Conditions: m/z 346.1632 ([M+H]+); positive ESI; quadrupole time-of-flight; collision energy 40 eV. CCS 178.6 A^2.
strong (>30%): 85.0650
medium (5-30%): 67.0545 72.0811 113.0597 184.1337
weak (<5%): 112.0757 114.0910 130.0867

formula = C17H22F3NO3
groups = amide, benzene ring, trifluoromethyl
smiles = CCC(CNC(=O)C1CCOCC1)Oc1cccc(C(F)(F)F)c1
